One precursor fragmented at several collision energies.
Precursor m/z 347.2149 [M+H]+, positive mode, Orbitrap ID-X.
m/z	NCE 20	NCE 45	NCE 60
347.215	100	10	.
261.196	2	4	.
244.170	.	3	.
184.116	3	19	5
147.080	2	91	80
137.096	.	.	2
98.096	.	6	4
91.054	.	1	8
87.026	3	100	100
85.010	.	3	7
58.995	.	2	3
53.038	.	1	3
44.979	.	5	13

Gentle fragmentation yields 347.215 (C20H31N2OS+) as the main ion, while stronger fragmentation makes 87.026 (C4H7S+) the main ion.
FRAGMENTS	184.116 C10H18NS+, 147.080 C10H11O+, 87.026 C4H7S+, 44.979 CHS+
FORMULA	C20H30N2OS
SMILES	CCCc1ccc(C(=O)NCC2CCN(C3CCSC3)CC2)cc1
